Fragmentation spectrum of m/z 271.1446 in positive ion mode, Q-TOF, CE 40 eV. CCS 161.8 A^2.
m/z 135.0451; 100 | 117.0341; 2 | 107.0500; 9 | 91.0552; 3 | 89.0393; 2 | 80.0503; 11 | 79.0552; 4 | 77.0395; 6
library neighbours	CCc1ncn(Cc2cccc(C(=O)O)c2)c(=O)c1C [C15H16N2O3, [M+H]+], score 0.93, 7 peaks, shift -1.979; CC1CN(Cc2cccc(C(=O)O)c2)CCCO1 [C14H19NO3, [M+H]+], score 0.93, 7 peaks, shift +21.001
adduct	[M+H]+
neutral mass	270.1368
formula	C16H18N2O2
fragments	135.0451 C8H7O2+; 107.0500 C7H7O+; 91.0552 C7H7+; 80.0503 C5H6N+; 79.0552 C6H7+; 77.0395 C6H5+
diagnostic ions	91.0552 = benzyl/tropylium; 77.0395 = phenyl
groups	carboxylic acid, tertiary amine, benzene ring, pyridine
name	3-({ethyl[(pyridin-4-yl)methyl]amino}methyl)benzoic acid
smiles	CCN(Cc1ccncc1)Cc1cccc(C(=O)O)c1
